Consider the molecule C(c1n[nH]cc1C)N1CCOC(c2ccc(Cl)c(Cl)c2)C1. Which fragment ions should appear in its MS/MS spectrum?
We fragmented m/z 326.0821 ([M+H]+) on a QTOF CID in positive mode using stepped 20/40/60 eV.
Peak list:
68.050 2
95.061 100
138.103 2
153.034 2
158.976 3
164.026 5
186.995 2
188.003 2
214.019 3
232.029 42
265.030 12
326.083 59
CCS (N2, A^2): 180.0
